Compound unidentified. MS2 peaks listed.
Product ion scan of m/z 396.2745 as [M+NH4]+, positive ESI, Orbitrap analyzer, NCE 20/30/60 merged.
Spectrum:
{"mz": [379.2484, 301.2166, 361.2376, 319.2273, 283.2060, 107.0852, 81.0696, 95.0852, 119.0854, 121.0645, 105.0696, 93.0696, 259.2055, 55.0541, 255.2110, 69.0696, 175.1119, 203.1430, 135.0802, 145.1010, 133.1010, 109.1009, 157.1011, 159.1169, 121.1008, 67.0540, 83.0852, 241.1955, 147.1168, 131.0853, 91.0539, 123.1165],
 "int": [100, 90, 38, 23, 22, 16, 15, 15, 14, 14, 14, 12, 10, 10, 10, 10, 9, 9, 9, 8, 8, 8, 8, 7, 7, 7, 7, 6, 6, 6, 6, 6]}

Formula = C22H34O5
Smiles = C(CC1(C)C(C)CCC2(C)C(COC(C)=O)=CC(=O)CC21)C(C)CC(=O)O
